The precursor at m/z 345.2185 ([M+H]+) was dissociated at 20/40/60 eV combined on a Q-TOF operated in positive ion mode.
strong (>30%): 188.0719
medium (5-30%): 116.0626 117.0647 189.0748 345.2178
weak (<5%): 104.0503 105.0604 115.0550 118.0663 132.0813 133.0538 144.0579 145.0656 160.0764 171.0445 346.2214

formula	C20H28N2O3
smiles	CC(C)(C)C1CCN(C(=O)c2ccc3c(c2)CCCC(=O)N3)CCO1
